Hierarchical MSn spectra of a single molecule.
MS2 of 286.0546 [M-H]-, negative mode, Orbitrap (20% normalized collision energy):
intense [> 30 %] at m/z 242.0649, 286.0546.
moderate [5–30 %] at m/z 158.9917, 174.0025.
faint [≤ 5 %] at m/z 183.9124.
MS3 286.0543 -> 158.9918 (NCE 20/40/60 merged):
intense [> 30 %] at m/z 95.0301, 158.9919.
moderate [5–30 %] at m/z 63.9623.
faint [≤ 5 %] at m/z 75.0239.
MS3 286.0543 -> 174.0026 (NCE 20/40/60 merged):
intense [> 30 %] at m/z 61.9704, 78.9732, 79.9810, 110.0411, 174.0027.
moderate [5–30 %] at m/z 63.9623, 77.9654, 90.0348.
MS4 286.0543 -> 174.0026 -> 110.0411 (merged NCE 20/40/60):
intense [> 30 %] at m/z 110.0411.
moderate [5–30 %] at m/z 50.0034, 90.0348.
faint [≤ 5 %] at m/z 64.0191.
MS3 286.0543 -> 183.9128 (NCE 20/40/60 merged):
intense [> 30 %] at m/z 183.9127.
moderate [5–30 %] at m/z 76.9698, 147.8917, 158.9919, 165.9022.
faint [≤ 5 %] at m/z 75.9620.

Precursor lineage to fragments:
C12H13FNO4S- -(C6H9NO2)-> C6H4FO2S-
C12H13FNO4S- -(C6H8O2)-> C6H5FNO2S-
1. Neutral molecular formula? C12H14FNO4S
2. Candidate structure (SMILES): O=C(O)C1CCN(S(=O)(=O)c2ccc(F)cc2)CC1
